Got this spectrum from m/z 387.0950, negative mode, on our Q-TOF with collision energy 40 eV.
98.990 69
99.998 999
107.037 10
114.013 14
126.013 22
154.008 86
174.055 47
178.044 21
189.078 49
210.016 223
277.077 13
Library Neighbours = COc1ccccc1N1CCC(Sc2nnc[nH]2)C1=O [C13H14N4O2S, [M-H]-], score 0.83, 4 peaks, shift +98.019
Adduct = [M-H]-
Neutral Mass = 388.1028
Formula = C18H20N4O2S2
Fragments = 210.016 C8H8N3S2-; 154.008 C5H4N3OS-; 99.998 C2H2N3S-
Rdbe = 11
Smiles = COc1ccccc1NC(=O)C(C)Sc1nncn1CCc1cccs1
